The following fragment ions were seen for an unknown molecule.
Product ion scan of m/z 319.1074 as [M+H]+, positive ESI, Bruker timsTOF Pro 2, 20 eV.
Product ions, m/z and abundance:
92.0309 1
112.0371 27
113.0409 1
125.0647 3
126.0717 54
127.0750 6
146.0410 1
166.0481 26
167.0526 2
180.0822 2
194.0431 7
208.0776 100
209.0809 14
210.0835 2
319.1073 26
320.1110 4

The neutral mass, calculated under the [M+H]+ assumption, is 319.1074 - 1.0073 = 318.1001 Da.
Accurate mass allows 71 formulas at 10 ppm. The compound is C14H14F4N2O2 (+3.1 ppm, 7 rings plus double bonds).
The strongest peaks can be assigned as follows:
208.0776 C11H11FNO2+, loss of C3H4F3N
194.0431 C7H7F3NO2+, loss of C7H8FN
166.0481 C6H7F3NO+, loss of C8H8FNO
126.0717 C7H9FN+, loss of C7H6F3NO2
112.0371 C3H5F3N+, loss of C11H10FNO2
Here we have N-(2-fluoro-4-methylphenyl)-5-oxo-1-(2,2,2-trifluoroethyl)pyrrolidine-3-carboxamide, C14H14F4N2O2, whose SMILES is Cc1ccc(NC(=O)C2CC(=O)N(CC(F)(F)F)C2)c(F)c1.
